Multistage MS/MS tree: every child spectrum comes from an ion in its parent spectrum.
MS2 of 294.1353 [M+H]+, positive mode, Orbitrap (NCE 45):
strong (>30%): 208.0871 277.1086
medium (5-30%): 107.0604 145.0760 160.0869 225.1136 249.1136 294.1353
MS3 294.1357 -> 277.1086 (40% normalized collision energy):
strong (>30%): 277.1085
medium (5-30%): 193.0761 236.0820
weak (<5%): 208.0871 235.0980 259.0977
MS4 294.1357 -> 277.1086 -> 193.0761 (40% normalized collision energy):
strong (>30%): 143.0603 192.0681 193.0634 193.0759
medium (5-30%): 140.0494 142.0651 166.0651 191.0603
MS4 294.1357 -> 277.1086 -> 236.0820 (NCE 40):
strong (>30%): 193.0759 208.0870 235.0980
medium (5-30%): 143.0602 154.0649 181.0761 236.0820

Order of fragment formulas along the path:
C16H16N5O+ -(H3N)-> C16H13N4O+ -(C2H3N)-> C14H10N3O+
Question: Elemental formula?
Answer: C16H15N5O
Question: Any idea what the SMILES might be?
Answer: Cc1ccc2ncnc(N3Cc4nc(C)[nH]c(=O)c4C3)c2c1
